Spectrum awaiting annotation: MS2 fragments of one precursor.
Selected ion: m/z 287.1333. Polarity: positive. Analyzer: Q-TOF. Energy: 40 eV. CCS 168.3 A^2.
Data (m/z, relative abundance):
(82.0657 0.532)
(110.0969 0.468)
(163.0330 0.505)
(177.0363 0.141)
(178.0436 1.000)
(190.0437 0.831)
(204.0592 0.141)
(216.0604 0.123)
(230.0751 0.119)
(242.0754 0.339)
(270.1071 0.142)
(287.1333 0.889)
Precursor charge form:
[M+H]+
What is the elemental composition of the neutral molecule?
C15H18N4S
Best-matching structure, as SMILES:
c1csc(-c2cc(NC3CN4CCC3CC4)ncn2)c1
